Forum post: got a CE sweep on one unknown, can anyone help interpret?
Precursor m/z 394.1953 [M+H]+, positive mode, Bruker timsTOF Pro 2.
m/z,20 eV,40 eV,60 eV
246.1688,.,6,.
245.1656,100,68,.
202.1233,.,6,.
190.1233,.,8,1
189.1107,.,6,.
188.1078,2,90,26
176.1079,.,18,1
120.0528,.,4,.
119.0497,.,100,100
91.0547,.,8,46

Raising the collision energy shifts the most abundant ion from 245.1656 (C15H21N2O+) to 119.0497 (C8H7O+).
{"fragments": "245.1656 C15H21N2O+; 188.1078 C12H14NO+; 176.1079 C11H14NO+; 119.0497 C8H7O+; 91.0547 C7H7+", "formula": "C23H27N3OS", "smiles": "Cc1cccc(C(=O)N2CCCN(C(C)Cc3nc4ccccc4s3)CC2)c1"}
